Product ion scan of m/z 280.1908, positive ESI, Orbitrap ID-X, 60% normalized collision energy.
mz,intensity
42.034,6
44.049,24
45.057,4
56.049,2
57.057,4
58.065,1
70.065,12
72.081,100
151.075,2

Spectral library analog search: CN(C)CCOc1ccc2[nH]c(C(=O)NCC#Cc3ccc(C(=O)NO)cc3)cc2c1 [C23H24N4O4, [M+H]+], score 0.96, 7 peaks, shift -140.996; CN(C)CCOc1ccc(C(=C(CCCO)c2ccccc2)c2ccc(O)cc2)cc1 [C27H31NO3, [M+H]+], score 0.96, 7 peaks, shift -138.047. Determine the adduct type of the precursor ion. [M+H]+. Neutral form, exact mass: 279.1834. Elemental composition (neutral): C16H25NO3. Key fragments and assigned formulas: 72.081 C4H10N+, 70.065 C4H8N+, 44.049 C2H6N+. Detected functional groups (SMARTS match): ester, tertiary amine, benzene ring. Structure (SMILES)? CC(=O)Oc1cc(C(C)C)c(OCCN(C)C)cc1C. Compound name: Moxisylyte.
